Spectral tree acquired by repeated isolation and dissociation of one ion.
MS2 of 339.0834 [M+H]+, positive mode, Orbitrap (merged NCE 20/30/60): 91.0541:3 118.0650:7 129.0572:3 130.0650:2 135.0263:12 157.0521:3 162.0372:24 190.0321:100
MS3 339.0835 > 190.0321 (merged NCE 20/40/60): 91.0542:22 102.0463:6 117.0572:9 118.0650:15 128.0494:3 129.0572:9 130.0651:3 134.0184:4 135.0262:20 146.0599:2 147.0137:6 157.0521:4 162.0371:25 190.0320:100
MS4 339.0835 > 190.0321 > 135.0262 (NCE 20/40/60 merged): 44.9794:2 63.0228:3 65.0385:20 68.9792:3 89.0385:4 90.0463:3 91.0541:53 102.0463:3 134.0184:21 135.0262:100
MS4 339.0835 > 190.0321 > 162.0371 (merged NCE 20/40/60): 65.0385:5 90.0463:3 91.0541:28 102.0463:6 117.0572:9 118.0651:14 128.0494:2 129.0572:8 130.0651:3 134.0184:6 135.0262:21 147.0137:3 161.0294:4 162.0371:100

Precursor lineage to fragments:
C15H19N2O3S2+ -(C5H11NO2S)-> C10H8NOS+ -(C2HNO)-> C8H7S+
C15H19N2O3S2+ -(C5H11NO2S)-> C10H8NOS+ -(CO)-> C9H8NS+
Q: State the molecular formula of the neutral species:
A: C15H18N2O3S2
Q: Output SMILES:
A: Cc1ccc(-c2c[nH]cc2C(=O)N2CCC(S(C)(=O)=O)C2)s1
